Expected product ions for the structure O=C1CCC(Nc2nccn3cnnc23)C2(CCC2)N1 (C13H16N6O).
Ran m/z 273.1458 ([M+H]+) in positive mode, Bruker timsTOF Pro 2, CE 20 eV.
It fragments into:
**big peaks (above 30% of base peak)** 136.0629 / 138.0907
**mid-size peaks (5-30%)** 226.1230
Ion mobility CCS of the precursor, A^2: 181.5
